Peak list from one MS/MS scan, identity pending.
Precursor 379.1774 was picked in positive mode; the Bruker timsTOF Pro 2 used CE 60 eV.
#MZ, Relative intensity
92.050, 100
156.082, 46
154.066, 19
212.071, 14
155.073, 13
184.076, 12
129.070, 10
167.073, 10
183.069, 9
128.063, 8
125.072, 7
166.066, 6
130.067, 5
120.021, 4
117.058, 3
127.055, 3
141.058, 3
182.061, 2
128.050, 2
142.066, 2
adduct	[M+H]+
formula	C21H22N4O3
smiles	O=C(c1cccc(OCc2cccnc2)c1)N1CCOC(Cn2cccn2)C1
